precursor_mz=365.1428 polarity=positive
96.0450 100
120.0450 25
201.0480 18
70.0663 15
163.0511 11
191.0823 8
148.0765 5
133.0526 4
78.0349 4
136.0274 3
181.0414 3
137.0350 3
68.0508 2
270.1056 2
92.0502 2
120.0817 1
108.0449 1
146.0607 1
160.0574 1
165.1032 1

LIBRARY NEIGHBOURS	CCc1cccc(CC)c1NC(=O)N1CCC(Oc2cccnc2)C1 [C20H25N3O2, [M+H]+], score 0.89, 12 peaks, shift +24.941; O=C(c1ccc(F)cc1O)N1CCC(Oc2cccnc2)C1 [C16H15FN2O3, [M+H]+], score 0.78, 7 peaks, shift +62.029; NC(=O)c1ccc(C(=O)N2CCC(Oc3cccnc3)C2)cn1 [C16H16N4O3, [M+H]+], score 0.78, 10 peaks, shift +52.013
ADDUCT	[M+H]+
CANDIDATE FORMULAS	C16H25FO6S (-0.2 ppm), C20H26ClO2P (-1.0 ppm), C17H18F2N4O3 (+2.3 ppm), C16H20N4O6 (-7.6 ppm); 97 CHNOPSFCl formulas within 10 ppm
FORMULA	C17H18F2N4O3
PRECURSOR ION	C17H19F2N4O3+
FRAGMENTS	201.0480 C8H7F2N2O2+, 70.0663 C4H8N+
SMILES	O=C(Nc1cccnc1OCC(F)F)N1CCC(Oc2cccnc2)C1
NAME	N-[2-(2,2-difluoroethoxy)pyridin-3-yl]-3-(pyridin-3-yloxy)pyrrolidine-1-carboxamide
INSTRUMENT	Bruker timsTOF Pro 2
COLLISION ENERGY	40 eV
CCS	174.1
